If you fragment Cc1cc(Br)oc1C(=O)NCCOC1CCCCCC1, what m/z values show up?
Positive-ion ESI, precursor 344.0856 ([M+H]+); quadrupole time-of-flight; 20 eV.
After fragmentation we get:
186.939[0.14]; 229.981[0.21]; 230.966[0.03]; 247.992[1.00]
Ion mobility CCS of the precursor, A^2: 176.8
